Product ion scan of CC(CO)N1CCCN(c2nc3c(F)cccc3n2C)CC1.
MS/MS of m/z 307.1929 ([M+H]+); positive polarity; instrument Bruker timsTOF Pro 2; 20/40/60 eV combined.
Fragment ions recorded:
INTENSE (>30%): 206.1098, 307.1936 | MODERATE (5-30%): 116.1078, 137.0519, 150.0596, 151.0644, 178.0784, 192.0937, 232.1249, 249.1511 | FAINT (<5%): 114.0923, 149.0516, 164.0661, 165.0724, 166.0780, 204.0935
